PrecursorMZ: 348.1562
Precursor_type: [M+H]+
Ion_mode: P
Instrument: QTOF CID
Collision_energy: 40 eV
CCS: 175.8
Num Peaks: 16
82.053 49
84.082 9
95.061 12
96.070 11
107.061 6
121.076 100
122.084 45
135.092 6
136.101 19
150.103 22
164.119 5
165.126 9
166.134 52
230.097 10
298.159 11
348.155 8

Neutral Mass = 347.1479
Precursor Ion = C15H24F2N3O2S+
Fragments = 298.159 C14H24N3O2S+, 230.097 C9H16N3O2S+, 166.134 C9H16N3+, 122.084 C7H10N2+, 121.076 C7H9N2+, 96.070 C5H8N2+, 84.082 C5H10N+, 82.053 C4H6N2+
Formula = C15H23F2N3O2S
Rdbe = 5
Groups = sulfonamide; imidazole
Smiles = CN(CC1CCc2nccn2C1)S(=O)(=O)CC1C(C)(C)C1(F)F
